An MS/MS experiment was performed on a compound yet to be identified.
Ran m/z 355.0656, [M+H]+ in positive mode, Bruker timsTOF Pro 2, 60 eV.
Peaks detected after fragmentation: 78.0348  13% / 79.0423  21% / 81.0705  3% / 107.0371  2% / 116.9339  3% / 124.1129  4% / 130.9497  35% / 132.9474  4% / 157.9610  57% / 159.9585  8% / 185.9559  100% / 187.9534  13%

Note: [M+H]+ assumed; M = 355.0656 - 1.0073 = 354.0583 Da.
The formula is C15H19BrN2O3 (+1.2 ppm, RDBE 7).
Annotated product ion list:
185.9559 C6H5BrNO+, loss of C9H15NO2
157.9610 C5H5BrN+, loss of C10H15NO3
124.1129 C8H14N+, loss of C7H6BrNO3
79.0423 C5H5N+, loss of C10H15BrNO3
78.0348 C5H4N+, loss of C10H16BrNO3
Structural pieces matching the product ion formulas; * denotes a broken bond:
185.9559 *C(=O)c1cc(Br)cn1C
157.9610 *c1cc(Br)cn1C
124.1129 *C1CC2CCCCC2N1*
79.0423 *c1cc(*)n(C)c1
What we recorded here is 1-(4-bromo-1-methyl-1H-pyrrole-2-carbonyl)-octahydro-1H-indole-2-carboxylic acid, with formula C15H19BrN2O3 and SMILES C12CCCCC1CC(C(=O)O)N2C(=O)c1cc(Br)cn1C.
